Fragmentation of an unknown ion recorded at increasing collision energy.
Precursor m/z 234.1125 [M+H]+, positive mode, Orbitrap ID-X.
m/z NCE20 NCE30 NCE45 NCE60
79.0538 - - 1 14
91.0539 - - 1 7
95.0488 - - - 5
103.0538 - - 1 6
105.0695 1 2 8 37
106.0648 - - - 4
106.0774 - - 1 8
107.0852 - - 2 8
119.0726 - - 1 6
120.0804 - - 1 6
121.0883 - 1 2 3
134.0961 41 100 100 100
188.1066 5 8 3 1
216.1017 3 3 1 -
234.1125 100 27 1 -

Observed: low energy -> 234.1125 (C13H16NO3+) base peak; high energy -> 134.0961 (C9H12N+) base peak.
- Top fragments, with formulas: 134.0961 C9H12N+; 105.0695 C8H9+
- Elemental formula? C13H15NO3
- Structure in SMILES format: Cc1c(C)cccc1N1CC(C(=O)O)CC1=O
